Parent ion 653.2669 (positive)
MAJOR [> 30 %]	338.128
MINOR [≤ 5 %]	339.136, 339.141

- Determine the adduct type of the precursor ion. [2M+Na]+
- Determine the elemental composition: C17H18FN3O2
- Instrument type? Bruker timsTOF Pro 2
- CE: 60 eV
- Collision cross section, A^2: 243.7
